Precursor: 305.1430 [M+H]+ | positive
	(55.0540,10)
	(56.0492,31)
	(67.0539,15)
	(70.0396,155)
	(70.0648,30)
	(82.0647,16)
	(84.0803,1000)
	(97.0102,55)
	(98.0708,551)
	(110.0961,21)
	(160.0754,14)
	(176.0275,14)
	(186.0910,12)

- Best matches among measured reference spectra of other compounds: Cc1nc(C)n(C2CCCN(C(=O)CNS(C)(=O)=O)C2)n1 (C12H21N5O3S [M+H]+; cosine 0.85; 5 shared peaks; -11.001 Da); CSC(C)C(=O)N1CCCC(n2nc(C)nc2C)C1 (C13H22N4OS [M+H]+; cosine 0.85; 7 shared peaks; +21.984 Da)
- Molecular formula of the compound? C15H20N4OS
- Main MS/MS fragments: 98.0708 C4H8N3+; 84.0803 C5H10N+; 70.0396 C2H4N3+
- Known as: 1-[2-(4-ETHYL-4H-1,2,4-TRIAZOL-3-YL)PIPERIDIN-1-YL]-2-(THIOPHEN-3-YL)ETHAN-1-ONE
- Putative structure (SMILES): CCn1cnnc1C1CCCCN1C(=O)Cc1ccsc1
- Instrument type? Orbitrap ID-X
- Which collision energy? NCE 60%
